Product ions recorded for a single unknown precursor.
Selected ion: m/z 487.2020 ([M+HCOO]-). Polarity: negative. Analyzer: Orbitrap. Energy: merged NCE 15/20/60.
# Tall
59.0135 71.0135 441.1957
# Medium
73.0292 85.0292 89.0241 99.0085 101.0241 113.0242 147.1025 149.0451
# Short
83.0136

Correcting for [M+HCOO]-, the parent compound comes out at 487.2020 - 44.9982 = 442.2038 Da.
Candidate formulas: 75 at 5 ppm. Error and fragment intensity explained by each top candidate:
C23H30N4O3S -0.1 ppm, 100%
C15H26N10O6 +0.3 ppm, 100%
C24H36Cl2O3 -0.8 ppm, 100%
C18H34O12 -2.8 ppm, 100%
Coverage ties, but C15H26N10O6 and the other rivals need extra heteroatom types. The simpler C18H34O12 is right (-2.8 ppm; RDBE 2).
Proposed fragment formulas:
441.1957 C18H33O12-, loss of formic acid from the adduct (CH2O2)
101.0241 C4H5O3-, loss of C15H30O11
99.0085 C4H3O3-, loss of C15H32O11
89.0241 C3H5O3-, loss of C16H30O11
73.0292 C3H5O2-, loss of C16H30O12
71.0135 C3H3O2-, loss of C16H32O12
59.0135 C2H3O2-, loss of C17H32O12; acetate or sugar cross-ring ion
Give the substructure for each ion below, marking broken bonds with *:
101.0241 *C1OCC(*)(O)C1O
99.0085 *C1OCC(*)(O)C1O
Output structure CC(C)C(O)(CO)CCOC1OC(COC2OCC(O)(CO)C2O)C(O)C(O)C1O, formula C18H34O12.
Which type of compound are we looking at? Fatty Acyls / Fatty acyl glycosides
